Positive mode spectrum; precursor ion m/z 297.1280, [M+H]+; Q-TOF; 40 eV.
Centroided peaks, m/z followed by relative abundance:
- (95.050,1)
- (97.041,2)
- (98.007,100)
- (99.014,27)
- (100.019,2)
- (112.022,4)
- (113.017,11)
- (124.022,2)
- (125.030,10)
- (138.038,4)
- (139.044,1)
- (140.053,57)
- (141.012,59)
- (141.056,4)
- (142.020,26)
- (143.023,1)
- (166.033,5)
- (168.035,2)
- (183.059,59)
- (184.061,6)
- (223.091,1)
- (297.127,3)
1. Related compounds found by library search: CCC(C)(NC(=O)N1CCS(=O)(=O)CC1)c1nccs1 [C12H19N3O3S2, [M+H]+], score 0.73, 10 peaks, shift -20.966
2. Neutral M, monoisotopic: 296.1195
3. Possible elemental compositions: C13H25ClO3S (-1.9 ppm), C12H14F2N6O (+3.4 ppm), C14H20N2O3S (+4.3 ppm); 33 CHNOPSFCl formulas within 10 ppm
4. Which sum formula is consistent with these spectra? C14H20N2O3S
5. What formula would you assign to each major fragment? 183.059 C8H11N2OS+; 142.020 C5H6N2OS+; 141.012 C5H5N2OS+; 140.053 C7H10NS+; 125.030 C6H7NS+; 113.017 C4H5N2S+; 99.014 C4H5NS+; 98.007 C4H4NS+
6. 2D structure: C1COCC1(CCO)NC(=O)c1cnc(CC2CC2)s1
7. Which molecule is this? 2-(cyclopropylmethyl)-N-[3-(2-hydroxyethyl)oxolan-3-yl]-1,3-thiazole-5-carboxamide
